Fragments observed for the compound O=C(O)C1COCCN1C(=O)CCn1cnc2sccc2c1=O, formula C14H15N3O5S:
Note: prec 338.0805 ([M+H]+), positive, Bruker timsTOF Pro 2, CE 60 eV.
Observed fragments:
>30%: 86.061,153.013 | 5-30%: 126.002,130.051,135.002 | <5%: 110.006,132.067
